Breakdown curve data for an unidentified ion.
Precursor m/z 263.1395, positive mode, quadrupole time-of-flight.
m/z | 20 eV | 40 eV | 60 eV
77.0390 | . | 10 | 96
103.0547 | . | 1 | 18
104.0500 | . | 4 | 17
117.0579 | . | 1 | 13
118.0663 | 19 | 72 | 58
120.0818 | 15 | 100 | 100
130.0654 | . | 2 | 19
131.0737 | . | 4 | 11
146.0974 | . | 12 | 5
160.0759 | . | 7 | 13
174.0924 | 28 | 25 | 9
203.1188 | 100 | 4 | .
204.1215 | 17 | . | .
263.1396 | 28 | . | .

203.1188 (C12H15N2O+) rules the low-energy spectrum, and 120.0818 (C8H10N+) rules the high-energy one.
ADDUCT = [M+H]+
FORMULA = C14H18N2O3
NAME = 2-methoxy-N-(5-methyl-2-oxo-1-phenylpyrrolidin-3-yl)acetamide
SMILES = COCC(=O)NC1CC(C)N(c2ccccc2)C1=O
